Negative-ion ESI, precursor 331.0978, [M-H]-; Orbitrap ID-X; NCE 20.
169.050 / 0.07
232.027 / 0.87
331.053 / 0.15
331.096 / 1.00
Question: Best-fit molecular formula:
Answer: C21H16O4
Question: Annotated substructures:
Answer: ketone, benzene ring, furan
Question: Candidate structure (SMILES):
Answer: Cc1cc(=O)oc2c(C)c3oc(C(=O)c4ccccc4)c(C)c3cc12
